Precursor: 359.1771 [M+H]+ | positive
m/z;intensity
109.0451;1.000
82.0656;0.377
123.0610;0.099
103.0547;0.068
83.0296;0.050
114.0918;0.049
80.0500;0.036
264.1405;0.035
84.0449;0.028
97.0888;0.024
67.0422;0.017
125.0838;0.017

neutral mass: 358.1693
formula: C20H23FN2O3
precursor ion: C20H24FN2O3+
diagnostic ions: 109.0451 = fluorobenzyl
groups: amide; methoxy; benzene ring; pyridine; pyrrolidine; aryl fluoride
smiles: C(Oc1cccnc1)C1CC(OC)CN1C(=O)CCc1ccc(F)cc1
instrument: Bruker timsTOF Pro 2
collision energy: 60 eV
ccs: 176.6
